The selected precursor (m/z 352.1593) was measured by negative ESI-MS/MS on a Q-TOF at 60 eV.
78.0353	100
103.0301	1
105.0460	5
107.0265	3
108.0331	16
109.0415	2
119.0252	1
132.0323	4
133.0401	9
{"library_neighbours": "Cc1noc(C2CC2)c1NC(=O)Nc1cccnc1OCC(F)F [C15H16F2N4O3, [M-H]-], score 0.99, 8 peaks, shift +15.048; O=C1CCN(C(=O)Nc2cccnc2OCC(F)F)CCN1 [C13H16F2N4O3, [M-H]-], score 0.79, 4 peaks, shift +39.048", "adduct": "[M-H]-", "formula": "C16H21F2N5O2", "precursor_ion": "C16H20F2N5O2-", "fragments": "133.0401 C7H5N2O-, 105.0460 C6H5N2-, 78.0353 C5H4N-", "smiles": "C(CNC(=O)Nc1cccnc1OCC(F)F)c1c(C)nn(C)c1C"}
